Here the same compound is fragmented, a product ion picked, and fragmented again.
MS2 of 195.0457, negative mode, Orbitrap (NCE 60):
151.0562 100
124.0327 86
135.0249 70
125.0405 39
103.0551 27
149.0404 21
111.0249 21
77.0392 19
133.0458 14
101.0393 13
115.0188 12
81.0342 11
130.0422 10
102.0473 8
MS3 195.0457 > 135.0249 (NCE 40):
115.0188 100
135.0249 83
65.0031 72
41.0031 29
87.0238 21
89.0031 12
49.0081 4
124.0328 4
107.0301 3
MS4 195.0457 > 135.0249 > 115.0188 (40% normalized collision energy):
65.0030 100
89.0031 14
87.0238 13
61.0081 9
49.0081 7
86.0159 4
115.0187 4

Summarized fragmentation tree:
C10H8FO3- -(C2H4O2)-> C8H4FO- -(FH)-> C8H3O-
1. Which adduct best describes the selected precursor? [M-H]-
2. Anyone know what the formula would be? C10H9FO3
3. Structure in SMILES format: O=C(O)C1CCc2cc(F)ccc2O1
